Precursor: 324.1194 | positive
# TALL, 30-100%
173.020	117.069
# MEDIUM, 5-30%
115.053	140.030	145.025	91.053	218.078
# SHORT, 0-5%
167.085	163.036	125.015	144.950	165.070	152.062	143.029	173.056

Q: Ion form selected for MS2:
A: [M+H]+
Q: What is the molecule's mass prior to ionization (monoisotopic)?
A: 323.1133
Q: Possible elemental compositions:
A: C10H13F4N7O (+1.1 ppm), C12H19F2N3O3S (+1.9 ppm), C7H14F5N7O2 (-2.4 ppm), C17H16F3NO2 (-3.7 ppm), C12H22NO7P (-3.9 ppm); 28 CHNOPSFCl formulas within 5 ppm
Q: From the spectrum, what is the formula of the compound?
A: C17H16F3NO2
Q: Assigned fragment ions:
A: 145.025 C7H4F3+; 140.030 C7H4F2N+; 117.069 C9H9+; 115.053 C9H7+; 91.053 C7H7+
Q: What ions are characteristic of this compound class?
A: 91.053 = benzyl/tropylium
Q: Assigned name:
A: N-(2-hydroxy-3-phenylpropyl)-3-(trifluoromethyl)benzamide
Q: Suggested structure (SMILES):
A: O=C(NCC(O)Cc1ccccc1)c1cccc(C(F)(F)F)c1
Q: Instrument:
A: Orbitrap ID-X
Q: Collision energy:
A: 60% (normalized)
